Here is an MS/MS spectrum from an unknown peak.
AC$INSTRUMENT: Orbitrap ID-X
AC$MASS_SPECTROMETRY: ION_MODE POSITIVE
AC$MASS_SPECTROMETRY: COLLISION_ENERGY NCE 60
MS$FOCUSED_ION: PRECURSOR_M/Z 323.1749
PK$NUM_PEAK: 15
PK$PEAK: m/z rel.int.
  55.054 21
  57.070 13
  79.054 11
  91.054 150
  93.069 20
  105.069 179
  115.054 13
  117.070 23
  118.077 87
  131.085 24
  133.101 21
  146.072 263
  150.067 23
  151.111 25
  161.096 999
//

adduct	[M+H]+
formula	C20H22N2O2
smiles	Cc1c(C)c(C)n(C(=O)c2ccc(C(C)(C)C)cc2)c(=O)c1C#N
